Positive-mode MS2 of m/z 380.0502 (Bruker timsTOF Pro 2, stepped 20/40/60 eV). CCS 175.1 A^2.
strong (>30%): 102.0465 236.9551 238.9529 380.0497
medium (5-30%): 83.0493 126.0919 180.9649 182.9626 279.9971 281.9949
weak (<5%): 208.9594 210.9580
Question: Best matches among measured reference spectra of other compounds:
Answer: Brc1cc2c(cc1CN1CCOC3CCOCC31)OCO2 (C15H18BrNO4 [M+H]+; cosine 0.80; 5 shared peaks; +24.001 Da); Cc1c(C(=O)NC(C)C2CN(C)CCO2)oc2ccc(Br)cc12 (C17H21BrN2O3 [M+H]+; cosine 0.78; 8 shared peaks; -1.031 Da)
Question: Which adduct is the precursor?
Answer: [M+H]+
Question: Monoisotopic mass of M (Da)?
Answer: 379.0419
Question: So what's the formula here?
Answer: C17H18BrNO4
Question: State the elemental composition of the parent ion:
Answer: C17H19BrNO4+
Question: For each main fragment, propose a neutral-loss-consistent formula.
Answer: 279.9971 C12H11BrNO2+, 236.9551 C10H6BrO2+, 180.9649 C8H6Br+, 102.0465 C8H6+, 83.0493 C5H7O+
Question: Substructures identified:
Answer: amide, benzene ring, morpholine, furan, aryl bromide
Question: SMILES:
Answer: Cc1c(C(=O)N2CCOCC23CCOC3)oc2c(Br)cccc12
